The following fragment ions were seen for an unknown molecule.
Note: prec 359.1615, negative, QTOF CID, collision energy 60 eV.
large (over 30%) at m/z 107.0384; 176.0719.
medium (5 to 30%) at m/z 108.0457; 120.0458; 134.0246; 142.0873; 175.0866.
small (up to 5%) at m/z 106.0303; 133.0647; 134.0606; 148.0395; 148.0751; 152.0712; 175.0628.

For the [M-H]- case the neutral comes to 359.1615 + 1.0073 = 360.1688 Da.
Mass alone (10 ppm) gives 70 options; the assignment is C19H24N2O5, error +0.7 ppm, RDBE 9.
The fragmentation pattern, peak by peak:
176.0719 C10H10NO2-, loss of C9H13NO3
175.0866 C10H11N2O-, loss of C9H12O4
142.0873 C7H12NO2-, loss of C12H11NO3
134.0606 C8H8NO-, loss of C11H15NO4
134.0246 C7H4NO2-, loss of C12H19NO3
120.0458 C7H6NO-, loss of C12H17NO4
108.0457 C6H6NO-, loss of C13H17NO4
107.0384 C6H5NO-, loss of C13H18NO4
Putative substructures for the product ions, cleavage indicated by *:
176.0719 *Oc1ccc(N2CCCC2=O)cc1
142.0873 *NC1(C(=O)O)CCCCC1
What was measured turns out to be O=C(COc1ccc(N2CCCC2=O)cc1)NC1(C(=O)O)CCCCC1, i.e. C19H24N2O5.
